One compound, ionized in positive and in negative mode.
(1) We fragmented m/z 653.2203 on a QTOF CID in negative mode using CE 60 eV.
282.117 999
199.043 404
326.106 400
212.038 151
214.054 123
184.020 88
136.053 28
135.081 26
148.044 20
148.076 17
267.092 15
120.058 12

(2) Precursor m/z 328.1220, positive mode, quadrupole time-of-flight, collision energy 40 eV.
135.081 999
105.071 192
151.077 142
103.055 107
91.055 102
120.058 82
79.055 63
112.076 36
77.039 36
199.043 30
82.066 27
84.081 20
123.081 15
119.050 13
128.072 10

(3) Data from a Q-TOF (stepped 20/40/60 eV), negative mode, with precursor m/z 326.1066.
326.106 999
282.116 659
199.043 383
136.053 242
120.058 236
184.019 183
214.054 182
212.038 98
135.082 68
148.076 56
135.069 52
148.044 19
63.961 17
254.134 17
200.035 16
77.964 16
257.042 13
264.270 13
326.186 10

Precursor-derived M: 327.1138 from 653.2203 as [2M-H]-; 327.1147 from 328.1220 as [M+H]+; 327.1139 from 326.1066 as [M-H]-.
FORMULA: C15H21NO5S
FRAGMENTS: from the [M-H]- precursor, 282.116 C14H20NO3S-, 214.054 C9H12NO3S-, 212.038 C9H10NO3S-, 199.043 C9H11O3S-, 120.058 C8H8O-
SMILES: COc1cc(C)c(S(=O)(=O)N2CCC(C(=O)O)CC2)cc1C
